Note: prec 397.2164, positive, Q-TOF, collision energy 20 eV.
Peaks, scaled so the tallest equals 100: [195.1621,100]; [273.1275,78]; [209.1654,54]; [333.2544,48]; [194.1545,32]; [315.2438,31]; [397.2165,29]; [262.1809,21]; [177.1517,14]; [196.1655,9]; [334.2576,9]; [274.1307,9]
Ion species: [M+H]+. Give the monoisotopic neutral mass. 396.2083. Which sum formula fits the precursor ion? C20H33N2O4S+. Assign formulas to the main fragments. 195.1621 C12H21NO+, 194.1545 C12H20NO+, 177.1517 C12H19N+. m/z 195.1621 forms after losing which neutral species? C8H12NO3S. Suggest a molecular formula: C20H32N2O4S. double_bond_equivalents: 6. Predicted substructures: sulfonamide; morpholine. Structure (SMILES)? CC1(C)CN(S(=O)(=O)Cc2cc(C(C)(C)C)on2)CC2(CC3CCC2C3)O1.
